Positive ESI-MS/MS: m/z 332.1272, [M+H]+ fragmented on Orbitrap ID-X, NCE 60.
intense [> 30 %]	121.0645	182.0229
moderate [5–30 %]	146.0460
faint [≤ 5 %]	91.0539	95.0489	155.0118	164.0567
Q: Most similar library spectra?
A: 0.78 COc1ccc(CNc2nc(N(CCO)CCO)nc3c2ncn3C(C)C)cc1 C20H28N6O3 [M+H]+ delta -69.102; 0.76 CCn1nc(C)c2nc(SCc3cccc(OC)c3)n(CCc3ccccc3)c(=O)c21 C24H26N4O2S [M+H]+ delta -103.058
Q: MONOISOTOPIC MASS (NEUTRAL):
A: 331.1200
Q: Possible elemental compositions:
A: C16H18ClN5O (-0.2 ppm), C15H18N5O2P (+0.3 ppm), C8H22ClN7O3S (+1.8 ppm); 29 CHNOPSFCl formulas within 5 ppm
Q: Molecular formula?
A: C16H18ClN5O
Q: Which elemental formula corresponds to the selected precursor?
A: C16H19ClN5O+
Q: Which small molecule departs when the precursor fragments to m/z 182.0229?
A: C10H14O
Q: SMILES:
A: COc1ccc(CNc2nc(Cl)nc3c2ncn3C(C)C)cc1
